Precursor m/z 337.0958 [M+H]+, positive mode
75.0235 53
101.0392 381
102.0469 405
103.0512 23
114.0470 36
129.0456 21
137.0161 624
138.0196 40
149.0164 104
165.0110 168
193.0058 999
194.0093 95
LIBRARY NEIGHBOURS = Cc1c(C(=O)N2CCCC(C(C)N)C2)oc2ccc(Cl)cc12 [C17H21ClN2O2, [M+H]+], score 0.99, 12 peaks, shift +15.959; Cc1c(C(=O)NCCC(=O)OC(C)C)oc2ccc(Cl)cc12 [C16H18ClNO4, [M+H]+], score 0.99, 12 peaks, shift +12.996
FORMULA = C16H17ClN2O4
FRAGMENTS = 193.0058 C10H6ClO2+, 137.0161 C8H6Cl+, 102.0469 C8H6+
SMILES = Cc1c(C(=O)N2CCCC(O)(C(N)=O)C2)oc2c(Cl)cccc12
NAME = 1-(7-chloro-3-methyl-1-benzofuran-2-carbonyl)-3-hydroxypiperidine-3-carboxamide
INSTRUMENT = Bruker timsTOF Pro 2
COLLISION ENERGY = 60 eV
CCS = 174.7
